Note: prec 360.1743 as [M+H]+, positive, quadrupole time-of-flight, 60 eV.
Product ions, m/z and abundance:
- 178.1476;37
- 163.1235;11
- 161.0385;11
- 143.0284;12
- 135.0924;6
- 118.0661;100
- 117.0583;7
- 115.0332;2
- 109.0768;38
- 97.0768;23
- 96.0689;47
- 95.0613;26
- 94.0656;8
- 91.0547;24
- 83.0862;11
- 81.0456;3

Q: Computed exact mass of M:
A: 359.1667
Q: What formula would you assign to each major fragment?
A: 178.1476 C11H18N2+, 118.0661 C8H8N+, 109.0768 C6H9N2+, 96.0689 C5H8N2+, 95.0613 C5H7N2+
Q: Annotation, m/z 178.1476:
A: C11H18N2+
Q: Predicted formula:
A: C19H25N3O2S
Q: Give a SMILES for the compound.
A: c1ccc2c(c1)N(S(=O)(=O)c1c(C)nn(CC3CCCC3)c1C)CC2
